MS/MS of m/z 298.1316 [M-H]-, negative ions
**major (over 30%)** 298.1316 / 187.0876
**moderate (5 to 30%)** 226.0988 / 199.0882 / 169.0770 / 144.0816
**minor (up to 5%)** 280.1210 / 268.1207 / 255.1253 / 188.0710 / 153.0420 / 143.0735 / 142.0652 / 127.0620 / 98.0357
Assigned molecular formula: C15H17N5O2. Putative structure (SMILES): Cc1ccc2[nH]c(C(=O)NCc3nnc(CO)[nH]3)cc2c1C. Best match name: N-{[5-(hydroxymethyl)-4H-1,2,4-triazol-3-yl]methyl}-4,5-dimethyl-1H-indole-2-carboxamide. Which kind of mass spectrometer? Bruker timsTOF Pro 2. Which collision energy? stepped 20/40/60 eV. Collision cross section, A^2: 176.2.
